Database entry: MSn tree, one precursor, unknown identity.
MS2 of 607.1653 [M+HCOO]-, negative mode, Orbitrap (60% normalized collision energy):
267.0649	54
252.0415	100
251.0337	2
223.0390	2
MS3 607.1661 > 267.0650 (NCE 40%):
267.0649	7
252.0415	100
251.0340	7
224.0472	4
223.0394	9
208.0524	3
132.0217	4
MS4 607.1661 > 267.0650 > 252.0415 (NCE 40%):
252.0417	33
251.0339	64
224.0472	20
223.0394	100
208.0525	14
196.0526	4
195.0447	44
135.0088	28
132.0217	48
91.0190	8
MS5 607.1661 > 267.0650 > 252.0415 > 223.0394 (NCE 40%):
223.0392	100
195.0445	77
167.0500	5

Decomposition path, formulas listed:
C28H31O15- -(C12H20O11)-> C16H11O4- -(CH3)-> C15H8O4- -(CHO)-> C14H7O3-
1. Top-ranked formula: C27H30O13
2. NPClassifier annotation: Shikimates and Phenylpropanoids / Isoflavonoids / Isoflavones
3. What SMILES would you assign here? COc1ccc(-c2coc3cc(OC4OC(COC5OCC(O)(CO)C5O)C(O)C(O)C4O)ccc3c2=O)cc1
4. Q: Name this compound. 4'-Methoxy-7-[6-O-D-apio-beta-D-furanosyl-beta-D-glucopyranosyloxy]isoflavone
